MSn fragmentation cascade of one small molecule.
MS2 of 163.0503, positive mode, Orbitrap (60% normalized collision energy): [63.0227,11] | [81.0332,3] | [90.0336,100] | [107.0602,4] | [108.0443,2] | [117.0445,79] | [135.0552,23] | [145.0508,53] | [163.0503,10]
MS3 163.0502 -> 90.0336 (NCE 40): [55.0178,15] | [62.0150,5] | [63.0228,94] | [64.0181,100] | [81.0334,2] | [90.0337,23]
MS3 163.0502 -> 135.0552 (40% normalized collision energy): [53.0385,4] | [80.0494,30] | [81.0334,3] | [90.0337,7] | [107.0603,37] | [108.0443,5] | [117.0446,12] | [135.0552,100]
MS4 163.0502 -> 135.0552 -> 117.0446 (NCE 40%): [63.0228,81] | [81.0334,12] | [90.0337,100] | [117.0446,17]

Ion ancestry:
C8H7N2O2+ -(CO)-> C7H7N2O+ -(H2O)-> C7H5N2+
adduct: [M+H]+
formula: C8H6N2O2
smiles: O=C(O)c1cccc2[nH]cnc12
